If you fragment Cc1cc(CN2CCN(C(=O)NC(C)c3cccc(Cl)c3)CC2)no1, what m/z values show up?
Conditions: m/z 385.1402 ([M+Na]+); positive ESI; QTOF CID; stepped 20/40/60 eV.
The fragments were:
70.065=146 <C4H8N+>
84.068=62 <C4H8N2+>
99.092=664 <C5H11N2+>
103.054=80 <C8H7+>
139.031=131 <C8H8Cl+>
280.122=1000 <C14H19ClN3O+>
385.141=627 <C18H23ClN4NaO2+>
Ion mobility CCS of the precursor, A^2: 179.0
